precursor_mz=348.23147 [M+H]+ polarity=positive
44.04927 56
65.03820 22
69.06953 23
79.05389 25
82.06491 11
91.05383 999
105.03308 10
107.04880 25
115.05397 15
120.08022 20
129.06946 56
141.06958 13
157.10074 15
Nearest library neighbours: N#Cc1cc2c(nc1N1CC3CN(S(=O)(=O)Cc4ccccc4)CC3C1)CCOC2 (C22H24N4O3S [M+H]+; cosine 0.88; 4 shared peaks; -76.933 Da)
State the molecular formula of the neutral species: C24H29NO
Marker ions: 91.05383 = benzyl/tropylium
Please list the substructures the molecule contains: alcohol; tertiary amine; benzene ring; alkyne
What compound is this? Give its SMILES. C(#CCC(O)(c1ccccc1)C1CCCC1)CN(C)Cc1ccccc1
What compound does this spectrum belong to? 5-[benzyl(methyl)amino]-1-cyclopentyl-1-phenylpent-3-yn-1-ol
Which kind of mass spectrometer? Orbitrap ID-X
Which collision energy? NCE 60
